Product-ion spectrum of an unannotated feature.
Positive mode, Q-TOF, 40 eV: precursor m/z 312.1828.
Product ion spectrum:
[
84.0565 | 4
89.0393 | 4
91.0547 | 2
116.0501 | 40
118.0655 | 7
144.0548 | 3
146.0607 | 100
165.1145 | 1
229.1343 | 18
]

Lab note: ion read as [M+H]+, so M = 312.1828 - 1.0073 = 311.1755 Da.
Formula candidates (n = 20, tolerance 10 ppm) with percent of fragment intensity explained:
C14H22FN5O2 -0.7 ppm, 98%
C15H26N3O2P -2.4 ppm, 88%
C17H21N5O +2.9 ppm, 100%
C14H25N5OS -7.9 ppm, 88%
C17H21N5O was retained as the molecular formula: +2.9 ppm, RDBE 10, best fragment agreement.
So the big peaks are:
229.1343 C14H17N2O+, loss of C3H5N3
146.0607 C9H8NO+, loss of C8H14N4
144.0548 C8H6N3+, loss of C9H16N2O
118.0655 C8H8N+, loss of C9H14N4O
116.0501 C8H6N+, loss of C9H16N4O
89.0393 C7H5+, loss of C10H17N5O
84.0565 C3H6N3+, loss of C14H16N2O
Explained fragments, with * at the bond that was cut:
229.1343 *C1CCCCN1Cc1cc(C#N)ccc1OC
146.0607 *Cc1cc(C#N)ccc1OC
118.0655 *Cc1cc(C#N)ccc1*
116.0501 *Cc1cc(C#N)ccc1*
Answer: C17H21N5O, COc1ccc(C#N)cc1CN1CCCCC1c1n[nH]c(C)n1
